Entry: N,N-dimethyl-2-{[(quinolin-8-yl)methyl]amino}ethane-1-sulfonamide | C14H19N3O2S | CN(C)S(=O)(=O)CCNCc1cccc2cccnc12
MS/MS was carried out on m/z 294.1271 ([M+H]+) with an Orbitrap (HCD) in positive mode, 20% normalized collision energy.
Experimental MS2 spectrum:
<pre>
- {142.0652, 620} C10H8N+
- {160.0757, 317}
- {171.0918, 96} C11H11N2+
- {185.1076, 28} C12H13N2+
- {249.0693, 1000} C12H13N2O2S+
- {294.1272, 447} C14H20N3O2S+
</pre>
